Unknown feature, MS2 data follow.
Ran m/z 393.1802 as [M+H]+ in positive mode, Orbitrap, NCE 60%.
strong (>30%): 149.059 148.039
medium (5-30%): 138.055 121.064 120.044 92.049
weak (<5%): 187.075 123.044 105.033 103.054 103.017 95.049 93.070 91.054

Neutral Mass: 392.1736
Precursor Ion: C23H25N2O4+
Fragments: 149.059 C9H9O2+; 148.039 C8H6NO2+; 92.049 C6H6N+
Diagnostic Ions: 105.033 = benzoyl; 91.054 = benzyl/tropylium
Formula: C23H24N2O4
Rdbe: 13
Groups: amide; benzene ring
Smiles: NC(=O)c1cccc(C(=O)N2Cc3cc4c(cc3C3(CCCC3)C2)OCCO4)c1
